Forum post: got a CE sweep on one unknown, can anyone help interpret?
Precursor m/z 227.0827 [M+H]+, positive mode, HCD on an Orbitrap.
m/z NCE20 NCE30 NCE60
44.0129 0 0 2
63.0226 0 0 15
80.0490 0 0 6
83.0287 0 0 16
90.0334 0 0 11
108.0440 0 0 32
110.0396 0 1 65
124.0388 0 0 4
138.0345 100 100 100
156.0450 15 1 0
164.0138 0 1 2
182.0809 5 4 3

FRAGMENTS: 156.0450 C7H7FNO2+; 138.0345 C7H5FNO+; 110.0396 C6H5FN+; 108.0440 C6H6NO+; 90.0334 C6H4N+
FORMULA: C10H11FN2O3
SMILES: CCNC(=O)Nc1cccc(F)c1C(=O)O
